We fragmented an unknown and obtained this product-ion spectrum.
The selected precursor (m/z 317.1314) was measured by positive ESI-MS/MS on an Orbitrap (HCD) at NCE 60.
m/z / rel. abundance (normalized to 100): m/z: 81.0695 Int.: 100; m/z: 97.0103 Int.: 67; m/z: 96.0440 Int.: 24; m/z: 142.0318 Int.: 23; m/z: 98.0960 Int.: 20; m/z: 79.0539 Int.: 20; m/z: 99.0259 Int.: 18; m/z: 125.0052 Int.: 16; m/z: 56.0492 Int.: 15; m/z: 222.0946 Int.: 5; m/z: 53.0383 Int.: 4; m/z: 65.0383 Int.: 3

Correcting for [M+H]+, the parent compound comes out at 317.1314 - 1.0073 = 316.1241 Da.
Tolerance 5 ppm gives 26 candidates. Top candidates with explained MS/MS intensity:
C17H20N2O2S -1.3 ppm, 100%
C8H22FN6O2PS -1.7 ppm, 95%
C12H20F4N2OS +2.8 ppm, 93%
C10H17FN8OS +3.5 ppm, 100%
C14H21FN2O3S -5.0 ppm, 100%
Coverage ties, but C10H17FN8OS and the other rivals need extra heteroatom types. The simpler C17H20N2O2S is right (-1.3 ppm; RDBE 9).
Fragment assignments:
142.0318 C6H8NOS+, loss of C11H13NO
99.0259 C5H7S+, loss of C12H14N2O2
98.0960 C6H12N+, loss of C11H9NO2S
97.0103 C5H5S+, loss of C12H16N2O2
96.0440 C5H6NO+, loss of C12H15NOS
81.0695 C6H9+, loss of C11H12N2O2S
79.0539 C6H7+, loss of C11H14N2O2S
These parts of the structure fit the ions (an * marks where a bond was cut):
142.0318 *NC(=O)Cc1cccs1
99.0259 *Cc1cccs1
98.0960 *NC1CCC(*)CC1
97.0103 *Cc1cccs1
Final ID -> O=C(Cc1cccs1)NC1CCC(Oc2ccccn2)CC1 | C17H20N2O2S
